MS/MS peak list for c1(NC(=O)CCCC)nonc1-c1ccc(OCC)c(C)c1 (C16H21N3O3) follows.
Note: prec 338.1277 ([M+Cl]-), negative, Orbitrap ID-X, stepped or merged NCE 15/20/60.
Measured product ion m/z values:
41.9980|35.2 "CNO-", 125.0709|4.6, 141.0663|6.5, 302.1510|100.0 "C16H20N3O3-"
